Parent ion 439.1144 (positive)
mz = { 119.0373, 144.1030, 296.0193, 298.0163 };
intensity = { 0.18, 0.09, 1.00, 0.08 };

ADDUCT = [M+H]+
CANDIDATE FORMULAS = C19H26F3O2PS2 (+1.7 ppm), C20H20F2N2O5S (+2.3 ppm), C31H15FO2 (+3.5 ppm), C27H11FN6 (+9.6 ppm); 301 CHNOPSFCl formulas within 10 ppm
FORMULA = C20H20F2N2O5S
FRAGMENTS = 296.0193 C13H8F2NO3S+, 144.1030 C7H14NO2+
GROUPS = ester; amide; methoxy; aniline nitrogen; sulfonamide; benzene ring; piperidine
NAME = methyl 1-[4-(3,4-difluorobenzenesulfonamido)benzoyl]piperidine-4-carboxylate
SMILES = C1(C(=O)OC)CCN(C(=O)c2ccc(NS(=O)(=O)c3ccc(F)c(F)c3)cc2)CC1
INSTRUMENT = Bruker timsTOF Pro 2
COLLISION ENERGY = 40 eV
CCS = 206.4
